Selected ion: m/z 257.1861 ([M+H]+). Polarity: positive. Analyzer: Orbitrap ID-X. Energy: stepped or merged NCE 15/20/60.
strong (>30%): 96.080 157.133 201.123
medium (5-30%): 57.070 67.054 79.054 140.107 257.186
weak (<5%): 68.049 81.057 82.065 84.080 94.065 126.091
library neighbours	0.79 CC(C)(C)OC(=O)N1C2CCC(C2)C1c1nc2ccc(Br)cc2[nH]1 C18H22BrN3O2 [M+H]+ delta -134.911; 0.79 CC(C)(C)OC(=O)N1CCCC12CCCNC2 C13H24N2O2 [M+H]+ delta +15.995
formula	C13H24N2O3
fragments	201.123 C9H17N2O3+; 157.133 C8H17N2O+; 96.080 C6H10N+
smiles	C(C)(C)(C)OC(=O)N1CCC2(CC1)CNCCO2
